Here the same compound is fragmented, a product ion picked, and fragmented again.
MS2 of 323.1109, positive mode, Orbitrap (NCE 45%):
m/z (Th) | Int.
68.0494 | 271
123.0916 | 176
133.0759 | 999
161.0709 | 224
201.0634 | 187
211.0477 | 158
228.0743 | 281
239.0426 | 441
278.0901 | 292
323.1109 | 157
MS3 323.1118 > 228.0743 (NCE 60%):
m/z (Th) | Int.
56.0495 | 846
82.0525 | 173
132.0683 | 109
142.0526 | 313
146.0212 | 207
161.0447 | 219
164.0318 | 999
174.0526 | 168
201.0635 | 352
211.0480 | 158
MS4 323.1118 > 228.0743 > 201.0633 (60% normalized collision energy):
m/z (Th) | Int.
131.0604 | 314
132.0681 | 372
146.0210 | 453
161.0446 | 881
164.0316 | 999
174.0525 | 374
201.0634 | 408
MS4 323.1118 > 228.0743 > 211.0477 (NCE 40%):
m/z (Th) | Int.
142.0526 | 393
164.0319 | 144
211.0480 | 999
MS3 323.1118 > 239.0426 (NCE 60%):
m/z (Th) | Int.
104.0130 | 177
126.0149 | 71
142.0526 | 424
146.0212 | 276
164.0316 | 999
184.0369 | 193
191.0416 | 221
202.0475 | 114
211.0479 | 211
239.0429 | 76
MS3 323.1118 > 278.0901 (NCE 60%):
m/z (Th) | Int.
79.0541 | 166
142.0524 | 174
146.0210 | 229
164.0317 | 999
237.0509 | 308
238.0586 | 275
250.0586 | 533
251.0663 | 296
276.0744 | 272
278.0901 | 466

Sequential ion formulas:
C15H14F3N4O+ -(CH3NO)-> C14H11F3N3+
1. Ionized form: [M+H]+
2. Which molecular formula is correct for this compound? C15H13F3N4O
3. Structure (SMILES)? c1cc(N2Cc3nc(C4CC4)[nH]c(=O)c3C2)ncc1C(F)(F)F
